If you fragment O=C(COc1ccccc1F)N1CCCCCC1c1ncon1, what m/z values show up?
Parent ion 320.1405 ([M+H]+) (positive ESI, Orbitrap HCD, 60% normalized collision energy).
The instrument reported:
44.049/9%[C2H6N+] 55.054/6%[C4H7+] 56.049/5%[C3H6N+] 77.038/5%[C6H5+] 79.054/5%[C6H7+] 82.065/20%[C5H8N+] 95.049/21%[C6H7O+] 96.080/22%[C6H10N+] 97.044/69%[C6H6F+] 98.096/100%[C6H12N+] 105.044/4%[C6H5N2+] 110.096/4%[C7H12N+] 111.104/8%[C7H13N+] 113.039/11%[C6H6FO+] 123.035/10% 125.039/48%[C7H6FO+]
